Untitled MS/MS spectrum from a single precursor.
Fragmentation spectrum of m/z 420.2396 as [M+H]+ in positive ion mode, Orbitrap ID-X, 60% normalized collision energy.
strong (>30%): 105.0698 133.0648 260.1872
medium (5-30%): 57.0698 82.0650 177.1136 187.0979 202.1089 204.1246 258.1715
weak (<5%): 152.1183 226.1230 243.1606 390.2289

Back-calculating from [M+H]+, 420.2396 - 1.0073 yields a neutral mass of 419.2323 Da.
Note: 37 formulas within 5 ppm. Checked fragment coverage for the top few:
C15H31FN9O2P +0.2 ppm, 98%
C24H29N5O2 +0.5 ppm, 100%
C21H30FN5O3 -2.3 ppm, 100%
C19H30ClN9 +2.5 ppm, 99%
C19H29F4N5O +3.6 ppm, 90%
Tie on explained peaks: C24H29N5O2 vs C21H30FN5O3. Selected C24H29N5O2 at +0.5 ppm, RDBE 13.
Interpretation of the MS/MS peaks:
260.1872 C14H22N5+, loss of C10H8O2
258.1715 C14H20N5+, loss of C10H10O2
204.1246 C10H14N5+, loss of C14H16O2
187.0979 C10H11N4+, loss of C14H19NO2
177.1136 C9H13N4+, loss of C15H17NO2
133.0648 C9H9O+, loss of C15H21N5O
105.0698 C8H9+, loss of C16H21N5O2
82.0650 C5H8N+, loss of C19H22N4O2
57.0698 C4H9+, loss of C20H21N5O2; butyl cation
Substructure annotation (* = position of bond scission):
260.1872 *N1CCC(c2nnc3ccc(C(C)(C)C)nn23)CC1
258.1715 *N1CCC(c2nnc3ccc(C(C)(C)C)nn23)CC1
204.1246 *c1ccc2nnc(C3CCN(*)CC3)n2n1
187.0979 *C(*)c1nnc2ccc(C(C)(C)C)nn12
The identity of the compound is CC(C)(C)c1ccc2nnc(C3CCN(C(=O)C4COc5ccccc5C4)CC3)n2n1, formula C24H29N5O2.
